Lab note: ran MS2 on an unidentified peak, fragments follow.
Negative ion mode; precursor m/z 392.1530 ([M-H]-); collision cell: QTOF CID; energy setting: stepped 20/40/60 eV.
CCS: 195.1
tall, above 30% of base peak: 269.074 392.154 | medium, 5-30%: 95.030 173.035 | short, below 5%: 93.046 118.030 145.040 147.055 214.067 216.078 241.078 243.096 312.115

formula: C21H20FN5O2
smiles: O=C(Nc1cccc(CNC(=O)N2CCn3cncc3C2)c1)c1cccc(F)c1
